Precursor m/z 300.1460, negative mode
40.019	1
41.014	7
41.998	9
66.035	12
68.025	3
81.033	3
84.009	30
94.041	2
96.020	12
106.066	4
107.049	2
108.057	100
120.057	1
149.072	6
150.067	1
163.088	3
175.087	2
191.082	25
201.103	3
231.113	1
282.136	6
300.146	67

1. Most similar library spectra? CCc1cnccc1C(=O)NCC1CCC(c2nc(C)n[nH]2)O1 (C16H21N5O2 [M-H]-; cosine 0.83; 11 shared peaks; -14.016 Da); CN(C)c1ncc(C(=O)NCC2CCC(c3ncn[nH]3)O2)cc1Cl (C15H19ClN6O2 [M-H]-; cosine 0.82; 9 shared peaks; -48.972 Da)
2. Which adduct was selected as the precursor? [M-H]-
3. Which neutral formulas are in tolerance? C15H19N5O2 (-2.0 ppm), C10H19F4N5O (+2.3 ppm), C14H23NO6 (+2.5 ppm); 10 CHNOPSFCl formulas within 5 ppm
4. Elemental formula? C15H19N5O2
5. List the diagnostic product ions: 41.998 = cyanate
6. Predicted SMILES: CCc1cnccc1C(=O)NCC1CCC(c2ncn[nH]2)O1
7. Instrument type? Orbitrap ID-X, MSn scans merged into one pseudo-MS2
8. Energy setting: stepped or merged NCE 20/30/40/60
